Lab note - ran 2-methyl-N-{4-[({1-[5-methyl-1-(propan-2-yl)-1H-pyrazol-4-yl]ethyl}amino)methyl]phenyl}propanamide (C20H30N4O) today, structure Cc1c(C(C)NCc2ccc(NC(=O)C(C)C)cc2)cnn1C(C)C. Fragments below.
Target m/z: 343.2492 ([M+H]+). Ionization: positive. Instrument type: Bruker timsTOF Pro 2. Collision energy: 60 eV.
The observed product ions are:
big peaks (> 30 %): 83.060 [C4H7N2+]; 106.065 [C7H8N+]; 109.076 [C6H9N2+]
mid-size peaks (5–30 %): 82.065; 95.013
small peaks (≤ 5 %): 68.049 [C4H6N+]; 77.039 [C6H5+]; 79.054 [C6H7+]; 94.065 [C6H8N+]; 111.091 [C6H11N2+]; 116.049 [C8H6N+]; 184.086
CCS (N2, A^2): 178.5
